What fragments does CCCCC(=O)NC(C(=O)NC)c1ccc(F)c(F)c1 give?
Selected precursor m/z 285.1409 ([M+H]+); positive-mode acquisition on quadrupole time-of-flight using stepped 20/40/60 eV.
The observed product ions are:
# tall [over 30%]
156.0624 [C8H8F2N+]	142.0469 [C7H6F2N+]
# medium [5 to 30%]
226.1048 [C12H14F2NO+]	201.0843 [C9H11F2N2O+]	184.0588 [C9H8F2NO+]	115.0363 [C6H5F2+]
# short [up to 5%]
254.0987 [C13H14F2NO2+]	184.0775
Collision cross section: 242.5
